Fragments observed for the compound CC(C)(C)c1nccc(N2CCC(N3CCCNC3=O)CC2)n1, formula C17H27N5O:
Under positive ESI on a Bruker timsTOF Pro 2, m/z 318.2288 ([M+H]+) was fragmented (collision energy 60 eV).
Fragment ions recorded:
**STRONG (>30%)** 164.119 [C9H14N3+]; 139.087 [C7H11N2O+]
**MEDIUM (5-30%)** 218.166 [C13H20N3+]; 202.135 [C12H16N3+]; 190.134 [C11H16N3+]; 188.119 [C11H14N3+]; 167.119 [C9H15N2O+]; 149.095; 148.087 [C8H10N3+]; 134.072 [C7H8N3+]; 120.068 [C7H8N2+]; 94.065 [C6H8N+]
**WEAK (<5%)** 302.198 [C16H24N5O+]; 96.081 [C6H10N+]; 81.045 [C4H5N2+]
